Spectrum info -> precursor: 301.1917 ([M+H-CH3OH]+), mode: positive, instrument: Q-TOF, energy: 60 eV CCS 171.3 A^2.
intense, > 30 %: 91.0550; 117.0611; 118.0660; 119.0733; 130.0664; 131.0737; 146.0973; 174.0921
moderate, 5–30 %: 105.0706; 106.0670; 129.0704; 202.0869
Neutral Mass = 332.2100
Precursor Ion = C18H25N2O2+
Fragments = 174.0921 C11H12NO+, 146.0973 C10H12N+, 131.0737 C9H9N+, 130.0664 C9H8N+, 129.0704 C10H9+, 119.0733 C8H9N+, 118.0660 C8H8N+, 91.0550 C7H7+
Diagnostic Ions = 91.0550 = benzyl/tropylium
Formula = C19H28N2O3
Rdbe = 7
Groups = amide; lactam; methoxy; benzene ring
Smiles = CCC(CC)(CNC(=O)Cc1cccc(N2CCCC2=O)c1)OC
